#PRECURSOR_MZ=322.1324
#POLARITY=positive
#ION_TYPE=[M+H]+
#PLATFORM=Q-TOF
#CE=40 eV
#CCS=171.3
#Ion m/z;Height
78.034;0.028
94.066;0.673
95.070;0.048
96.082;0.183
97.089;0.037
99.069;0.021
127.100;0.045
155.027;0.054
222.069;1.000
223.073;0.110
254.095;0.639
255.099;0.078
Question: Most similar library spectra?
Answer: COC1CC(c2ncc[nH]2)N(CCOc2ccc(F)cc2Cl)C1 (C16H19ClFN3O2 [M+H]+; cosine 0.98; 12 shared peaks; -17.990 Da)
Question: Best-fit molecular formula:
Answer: C16H20ClN3O2
Question: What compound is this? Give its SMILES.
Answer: COC1CC(c2ncc[nH]2)N(CCOc2ccccc2Cl)C1
